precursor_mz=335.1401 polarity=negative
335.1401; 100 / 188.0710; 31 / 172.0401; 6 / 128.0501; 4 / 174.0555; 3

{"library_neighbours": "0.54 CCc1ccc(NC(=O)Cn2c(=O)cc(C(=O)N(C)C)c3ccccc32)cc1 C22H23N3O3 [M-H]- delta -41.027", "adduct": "[M-H]-", "formula": "C20H20N2O3", "fragments": "188.0710 C11H10NO2-; 172.0401 C10H6NO2-; 128.0501 C9H6N-", "smiles": "COC(=O)c1cn(CC(=O)Nc2cccc(C)c2C)c2ccccc12", "instrument": "Orbitrap ID-X", "collision_energy": "20% (normalized)"}
